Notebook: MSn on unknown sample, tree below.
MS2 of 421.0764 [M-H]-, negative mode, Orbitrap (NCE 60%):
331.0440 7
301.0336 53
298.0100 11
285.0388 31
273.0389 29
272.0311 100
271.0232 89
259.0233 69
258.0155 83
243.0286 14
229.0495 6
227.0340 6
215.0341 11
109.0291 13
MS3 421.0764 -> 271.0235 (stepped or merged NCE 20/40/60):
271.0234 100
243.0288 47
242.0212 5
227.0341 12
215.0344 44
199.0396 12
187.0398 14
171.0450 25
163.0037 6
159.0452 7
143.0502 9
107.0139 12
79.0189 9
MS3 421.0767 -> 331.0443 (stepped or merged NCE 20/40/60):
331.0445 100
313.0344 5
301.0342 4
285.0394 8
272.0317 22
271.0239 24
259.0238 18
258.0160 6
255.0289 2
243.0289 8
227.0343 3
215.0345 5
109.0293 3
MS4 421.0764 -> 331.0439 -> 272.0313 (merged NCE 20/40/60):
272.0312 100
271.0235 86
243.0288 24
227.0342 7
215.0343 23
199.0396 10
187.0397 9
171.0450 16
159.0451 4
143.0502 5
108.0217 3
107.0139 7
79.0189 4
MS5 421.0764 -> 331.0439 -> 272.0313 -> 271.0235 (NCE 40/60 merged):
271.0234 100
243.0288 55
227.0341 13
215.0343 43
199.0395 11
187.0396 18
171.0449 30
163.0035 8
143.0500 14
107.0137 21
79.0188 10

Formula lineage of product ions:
C19H17O11- -(C5H10O5)-> C14H7O6-
C19H17O11- -(C3H6O3)-> C16H11O8- -(C2H3O2)-> C14H8O6- -(H)-> C14H7O6-
Q: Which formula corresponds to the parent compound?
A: C19H18O11
Q: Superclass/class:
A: 1-benzopyrans
Q: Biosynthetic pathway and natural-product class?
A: Shikimates and Phenylpropanoids > Xanthones
Q: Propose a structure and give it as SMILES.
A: O=c1c2cc(O)c(O)cc2oc2cc(O)c(C3OC(CO)C(O)C(O)C3O)c(O)c12
Q: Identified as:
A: Mangiferin
